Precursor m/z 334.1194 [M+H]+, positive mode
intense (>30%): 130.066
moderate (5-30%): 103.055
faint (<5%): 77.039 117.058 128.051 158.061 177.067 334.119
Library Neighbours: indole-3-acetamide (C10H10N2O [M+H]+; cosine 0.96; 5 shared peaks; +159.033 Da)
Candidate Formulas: C12H20F4NO3P (+1.3 ppm), C19H15N3O3 (+2.3 ppm), C14H21FNO5P (-6.0 ppm); 69 CHNOPSFCl formulas within 10 ppm
Formula: C19H15N3O3
Precursor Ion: C19H16N3O3+
Fragments: 130.066 C9H8N+
Smiles: CN1C(=O)c2ccc(NC(=O)Cc3c[nH]c4ccccc34)cc2C1=O
Instrument: Bruker timsTOF Pro 2
Collision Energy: stepped 20/40/60 eV
Ccs: 185.8
